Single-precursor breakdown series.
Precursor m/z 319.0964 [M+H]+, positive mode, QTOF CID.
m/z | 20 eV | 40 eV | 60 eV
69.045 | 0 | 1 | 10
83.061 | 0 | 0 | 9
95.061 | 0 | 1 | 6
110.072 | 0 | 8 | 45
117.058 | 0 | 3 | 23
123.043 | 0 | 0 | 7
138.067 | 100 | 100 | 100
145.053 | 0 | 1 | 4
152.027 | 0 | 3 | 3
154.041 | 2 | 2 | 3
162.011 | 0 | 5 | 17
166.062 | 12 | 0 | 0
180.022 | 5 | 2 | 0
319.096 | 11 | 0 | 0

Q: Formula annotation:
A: C15H15ClN4O2
Q: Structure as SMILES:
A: Cc1cc(NC(=O)C(=O)N2CCc3cc(Cl)ccc32)nn1C
Q: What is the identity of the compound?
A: 2-(5-chloro-2,3-dihydro-1H-indol-1-yl)-N-(1,5-dimethyl-1H-pyrazol-3-yl)-2-oxoacetamide
